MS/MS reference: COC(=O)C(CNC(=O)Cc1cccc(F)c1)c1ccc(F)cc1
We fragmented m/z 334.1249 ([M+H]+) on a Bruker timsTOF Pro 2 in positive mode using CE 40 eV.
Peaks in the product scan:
91.0546 3
101.0389 3
109.0451 62
118.0655 16
121.0452 30
138.0717 100
139.0556 7
166.0668 8
